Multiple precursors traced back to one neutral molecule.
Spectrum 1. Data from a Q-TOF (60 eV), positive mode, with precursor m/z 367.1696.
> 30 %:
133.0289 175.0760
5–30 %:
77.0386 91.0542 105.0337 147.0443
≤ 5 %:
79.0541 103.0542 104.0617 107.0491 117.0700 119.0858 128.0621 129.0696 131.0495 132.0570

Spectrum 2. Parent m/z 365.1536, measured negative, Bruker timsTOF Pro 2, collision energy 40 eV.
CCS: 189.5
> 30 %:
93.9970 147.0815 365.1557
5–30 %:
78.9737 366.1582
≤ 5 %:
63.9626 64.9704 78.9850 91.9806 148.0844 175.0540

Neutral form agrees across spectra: 366.1623 from 367.1696 as [M+H]+; 366.1609 from 365.1536 as [M-H]-.
Formula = C18H26N2O4S
Fragments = from the [M+H]+ precursor, 175.0760 C11H11O2+, 147.0443 C9H7O2+, 133.0289 C8H5O2+, 105.0337 C7H5O+, 91.0542 C7H7+
Smiles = CC1(C)COc2c(C(=O)N3CCC(CNS(C)(=O)=O)CC3)cccc21
Name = N-{[1-(3,3-dimethyl-2,3-dihydro-1-benzofuran-7-carbonyl)piperidin-4-yl]methyl}methanesulfonamide
